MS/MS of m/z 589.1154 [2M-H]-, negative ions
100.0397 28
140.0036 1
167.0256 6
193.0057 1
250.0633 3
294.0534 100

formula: C14H14ClNO4
precursor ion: C28H27Cl2N2O8-
fragments: 294.0534 C14H13ClNO4-; 250.0633 C13H13ClNO2-; 100.0397 C4H6NO2-
name: 1-(6-chloro-3,4-dihydro-2H-1-benzopyran-3-amido)cyclopropane-1-carboxylic acid
smiles: O=C(NC1(C(=O)O)CC1)C1COc2ccc(Cl)cc2C1
instrument: Bruker timsTOF Pro 2
collision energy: stepped 20/40/60 eV
ccs: 236.5
